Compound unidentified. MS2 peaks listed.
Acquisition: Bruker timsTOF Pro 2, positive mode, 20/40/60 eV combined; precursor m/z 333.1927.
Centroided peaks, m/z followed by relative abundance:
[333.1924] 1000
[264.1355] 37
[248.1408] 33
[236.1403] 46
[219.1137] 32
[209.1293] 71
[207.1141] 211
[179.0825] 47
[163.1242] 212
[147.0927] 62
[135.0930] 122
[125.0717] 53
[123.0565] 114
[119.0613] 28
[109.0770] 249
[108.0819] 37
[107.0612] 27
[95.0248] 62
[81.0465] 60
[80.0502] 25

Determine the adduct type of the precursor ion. [M+H]+. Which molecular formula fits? C17H24N4O3. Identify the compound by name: rac-3-cyclopropyl-1-[(2R,3R)-2-(1-ethyl-1H-pyrazol-4-yl)oxane-3-carbonyl]imidazolidin-4-one. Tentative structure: C1CC1N1CN(C(=O)C2CCCOC2c2cnn(CC)c2)CC1=O.
